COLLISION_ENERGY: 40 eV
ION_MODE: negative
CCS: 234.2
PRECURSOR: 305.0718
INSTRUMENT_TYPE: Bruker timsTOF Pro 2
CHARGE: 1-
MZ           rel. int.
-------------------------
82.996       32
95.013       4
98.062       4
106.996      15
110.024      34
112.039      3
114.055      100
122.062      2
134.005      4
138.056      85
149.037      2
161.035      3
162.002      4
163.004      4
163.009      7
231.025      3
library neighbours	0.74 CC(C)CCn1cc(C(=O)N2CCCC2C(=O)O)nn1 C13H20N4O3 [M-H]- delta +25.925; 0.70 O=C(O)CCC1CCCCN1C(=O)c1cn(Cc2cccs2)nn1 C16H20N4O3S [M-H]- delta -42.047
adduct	[M-H]-
formula	C13H14N4O3S
fragments	114.055 C5H8NO2-; 110.024 C5H4NO2-; 98.062 C5H8NO-; 95.013 C5H3O2-; 82.996 C4H3S-
name	(2R)-1-{1-[(thiophen-2-yl)methyl]-1H-1,2,3-triazole-4-carbonyl}pyrrolidine-2-carboxylic acid
smiles	O=C(O)C1CCCN1C(=O)c1cn(Cc2cccs2)nn1
